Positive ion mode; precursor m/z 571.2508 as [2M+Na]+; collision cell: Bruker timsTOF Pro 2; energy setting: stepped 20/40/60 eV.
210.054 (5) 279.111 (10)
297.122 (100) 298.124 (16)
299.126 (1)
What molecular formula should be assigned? C15H18N2O3
PRECURSOR_FORMULA: C30H36N4NaO6+
Q: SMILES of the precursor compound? c12cccc(C(=O)NC(C)(CO)CO)c1nc(C)cc2
Name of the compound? N-(1,3-dihydroxy-2-methylpropan-2-yl)-2-methylquinoline-8-carboxamide
